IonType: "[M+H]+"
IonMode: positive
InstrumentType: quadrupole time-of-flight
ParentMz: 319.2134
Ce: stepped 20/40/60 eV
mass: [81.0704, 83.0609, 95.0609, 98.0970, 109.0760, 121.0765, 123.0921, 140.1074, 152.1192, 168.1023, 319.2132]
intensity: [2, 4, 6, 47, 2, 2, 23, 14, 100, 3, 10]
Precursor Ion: C17H27N4O2+
Formula: C17H26N4O2
Rdbe: 7
Groups: amide, pyrrolidine, imidazole
Name: N-{1-[3-(1-methyl-1H-imidazol-2-yl)pyrrolidine-1-carbonyl]cyclohexyl}acetamide
Smiles: CC(=O)NC1(C(=O)N2CCC(c3nccn3C)C2)CCCCC1
